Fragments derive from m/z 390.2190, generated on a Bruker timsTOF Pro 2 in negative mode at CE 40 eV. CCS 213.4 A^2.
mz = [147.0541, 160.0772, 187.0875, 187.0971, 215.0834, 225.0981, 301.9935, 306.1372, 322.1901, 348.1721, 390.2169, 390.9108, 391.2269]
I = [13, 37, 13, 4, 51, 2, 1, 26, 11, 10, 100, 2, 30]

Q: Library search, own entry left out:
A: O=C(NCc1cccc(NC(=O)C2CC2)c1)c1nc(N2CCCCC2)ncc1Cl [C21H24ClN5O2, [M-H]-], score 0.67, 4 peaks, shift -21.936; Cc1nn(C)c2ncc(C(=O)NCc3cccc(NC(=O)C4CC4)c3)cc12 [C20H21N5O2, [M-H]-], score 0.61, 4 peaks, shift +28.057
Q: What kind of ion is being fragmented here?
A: [M-H]-
Q: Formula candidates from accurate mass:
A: C24H29N3O2 (+0.8 ppm), C13H32ClF2N7O2 (-2.9 ppm), C22H28F3N3 (+7.0 ppm), C12H26F5N9 (+8.0 ppm), C19H35ClFN3S (+9.8 ppm); 45 CHNOPSFCl formulas within 10 ppm
Q: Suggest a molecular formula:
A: C24H29N3O2
Q: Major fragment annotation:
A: 322.1901 C20H24N3O-, 306.1372 C19H18N2O2-, 215.0834 C12H11N2O2-, 187.0875 C11H11N2O-, 160.0772 C10H10NO-
Q: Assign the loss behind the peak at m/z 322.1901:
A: C4H4O
Q: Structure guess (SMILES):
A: C1CC1C(=O)Nc1cccc(CNC(=O)c2ccc(CN3CCCCC3)cc2)c1
Q: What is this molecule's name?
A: N-[(3-cyclopropaneamidophenyl)methyl]-4-[(piperidin-1-yl)methyl]benzamide
